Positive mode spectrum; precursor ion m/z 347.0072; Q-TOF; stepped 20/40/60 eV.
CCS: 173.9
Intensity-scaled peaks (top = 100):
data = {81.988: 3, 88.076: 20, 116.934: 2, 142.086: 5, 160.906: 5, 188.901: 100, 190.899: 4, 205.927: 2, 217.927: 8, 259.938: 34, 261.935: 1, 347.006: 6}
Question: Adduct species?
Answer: [M+H]+
Question: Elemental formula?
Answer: C12H15BrN2O3S
Question: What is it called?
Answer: 4-bromo-N-[3-(morpholin-4-yl)-3-oxopropyl]thiophene-2-carboxamide
Question: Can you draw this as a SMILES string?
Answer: O=C(NCCC(=O)N1CCOCC1)c1cc(Br)cs1
